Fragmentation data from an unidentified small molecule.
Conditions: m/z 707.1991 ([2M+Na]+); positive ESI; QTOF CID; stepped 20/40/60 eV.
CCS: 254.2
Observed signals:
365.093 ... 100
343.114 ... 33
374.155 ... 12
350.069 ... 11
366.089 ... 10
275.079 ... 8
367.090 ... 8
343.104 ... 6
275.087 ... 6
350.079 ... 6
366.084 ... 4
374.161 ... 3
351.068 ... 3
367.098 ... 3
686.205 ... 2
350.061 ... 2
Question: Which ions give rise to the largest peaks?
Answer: 365.093 C18H18N2NaO3S+; 275.079 C15H12N2NaO2+
Question: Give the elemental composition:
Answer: C18H18N2O3S
Question: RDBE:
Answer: 11
Question: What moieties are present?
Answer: amide; benzene ring
Question: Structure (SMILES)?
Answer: CS(=O)c1ccc(NC(=O)c2cccc(NC(=O)C3CC3)c2)cc1
